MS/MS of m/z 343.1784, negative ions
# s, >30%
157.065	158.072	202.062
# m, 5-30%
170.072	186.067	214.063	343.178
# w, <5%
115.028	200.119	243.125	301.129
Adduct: [M-H]-
Neutral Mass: 344.1848
Formula: C18H24N4O3
Smiles: Cc1nc(-c2cccc(C(=O)OCC(=O)N(C(C)C)C(C)C)c2)n[nH]1
Instrument: Bruker timsTOF Pro 2
Collision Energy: 40 eV
Ccs: 189.3
